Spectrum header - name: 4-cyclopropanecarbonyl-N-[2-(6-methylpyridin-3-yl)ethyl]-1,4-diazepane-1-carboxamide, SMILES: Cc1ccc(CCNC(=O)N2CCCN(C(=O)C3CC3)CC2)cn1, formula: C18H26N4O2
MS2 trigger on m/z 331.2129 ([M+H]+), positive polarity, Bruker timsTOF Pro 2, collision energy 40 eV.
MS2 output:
127.087 100 C6H11N2O+
101.108 84 C5H13N2+
163.087 75 C9H11N2O+
126.092 35 C7H12NO+
120.081 18 C8H10N+
169.134 16 C9H17N2O+
195.114 14 C10H15N2O2+
69.034 12 C4H5O+
107.074 9 C7H9N+
84.082 6 C5H10N+
99.092 5 C5H11N2+
98.061 4 C5H8NO+
99.056 2 C4H7N2O+
331.214 2 C18H27N4O2+
